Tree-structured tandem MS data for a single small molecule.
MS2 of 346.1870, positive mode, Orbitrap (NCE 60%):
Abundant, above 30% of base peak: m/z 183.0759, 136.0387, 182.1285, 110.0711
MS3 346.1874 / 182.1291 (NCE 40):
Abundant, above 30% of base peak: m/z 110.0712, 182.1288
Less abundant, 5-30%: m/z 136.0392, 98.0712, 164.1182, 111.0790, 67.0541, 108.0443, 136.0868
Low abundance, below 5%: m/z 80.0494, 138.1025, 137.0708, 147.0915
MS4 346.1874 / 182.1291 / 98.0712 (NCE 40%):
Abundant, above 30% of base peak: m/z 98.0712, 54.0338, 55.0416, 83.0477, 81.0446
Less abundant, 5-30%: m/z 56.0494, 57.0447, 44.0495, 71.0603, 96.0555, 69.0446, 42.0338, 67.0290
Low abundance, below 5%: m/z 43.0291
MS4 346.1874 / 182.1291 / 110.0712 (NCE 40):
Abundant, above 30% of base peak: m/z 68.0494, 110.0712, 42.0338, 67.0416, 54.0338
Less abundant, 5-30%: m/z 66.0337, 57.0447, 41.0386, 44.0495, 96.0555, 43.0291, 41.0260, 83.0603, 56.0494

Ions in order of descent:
C17H24N5O3+, minus C8H8N2O2 gives C9H16N3O+, minus C5H8O gives C4H8N3+
C17H24N5O3+, minus C8H8N2O2 gives C9H16N3O+, minus C4H8O gives C5H8N3+
{"adduct": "[M+H]+", "formula": "C17H23N5O3", "smiles": "Cc1nn(C)c(=O)c(C(=O)Nc2cc(C3CCCOC3)nn2C)c1C"}
